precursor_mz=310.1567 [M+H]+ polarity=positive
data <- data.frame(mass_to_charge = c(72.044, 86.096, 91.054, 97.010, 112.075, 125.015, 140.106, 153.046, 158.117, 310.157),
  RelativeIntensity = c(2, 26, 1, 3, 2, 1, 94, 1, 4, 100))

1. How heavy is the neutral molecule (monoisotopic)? 309.1496
2. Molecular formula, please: C17H24ClNO2
3. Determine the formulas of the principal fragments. 158.117 C8H16NO2+, 140.106 C8H14NO+, 86.096 C5H12N+
4. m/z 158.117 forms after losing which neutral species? C9H9Cl
5. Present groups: amide, benzene ring, piperidine, aryl chloride
6. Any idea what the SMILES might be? O=C(CCOCCCc1ccc(Cl)cc1)N1CCCCC1
7. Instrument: Orbitrap ID-X
8. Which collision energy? 20% (normalized)
